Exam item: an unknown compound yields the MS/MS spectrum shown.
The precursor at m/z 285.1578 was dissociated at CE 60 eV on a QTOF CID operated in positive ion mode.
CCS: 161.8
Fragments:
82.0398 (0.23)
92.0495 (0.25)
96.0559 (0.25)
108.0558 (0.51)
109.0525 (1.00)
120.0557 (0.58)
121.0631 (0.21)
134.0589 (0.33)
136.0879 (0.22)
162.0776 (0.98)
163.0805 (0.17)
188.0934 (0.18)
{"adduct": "[M+H]+", "neutral_mass": "284.1498", "precursor_ion": "C13H17N8+", "fragments": "162.0776 C7H8N5+; 134.0589 C6H6N4+; 120.0557 C6H6N3+; 109.0525 C4H5N4+; 108.0558 C5H6N3+", "formula": "C13H16N8", "rdbe": "10", "groups": "aniline nitrogen; piperidine; pyrimidine", "smiles": "Cc1cc(N2CCCC(c3nnc[nH]3)C2)n2ncnc2n1", "name": "1-{5-methyl-[1,2,4]triazolo[1,5-a]pyrimidin-7-yl}-3-(4H-1,2,4-triazol-3-yl)piperidine"}
